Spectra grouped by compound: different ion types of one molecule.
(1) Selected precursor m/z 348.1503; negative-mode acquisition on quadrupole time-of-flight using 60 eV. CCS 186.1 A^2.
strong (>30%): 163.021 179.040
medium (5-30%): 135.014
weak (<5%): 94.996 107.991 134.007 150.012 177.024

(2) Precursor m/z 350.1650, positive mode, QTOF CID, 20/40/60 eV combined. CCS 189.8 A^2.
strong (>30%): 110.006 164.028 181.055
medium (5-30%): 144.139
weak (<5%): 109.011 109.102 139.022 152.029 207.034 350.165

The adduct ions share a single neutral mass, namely 349.1576 from 348.1503 as [M-H]-, 349.1577 from 350.1650 as [M+H]+.
FORMULA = C16H23N5O2S
FRAGMENTS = from the [M-H]- precursor, 179.040 C7H7N4S-
SMILES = C1CCCCC1C(CO)NC(=O)NCc1nc(-c2cccs2)n[nH]1
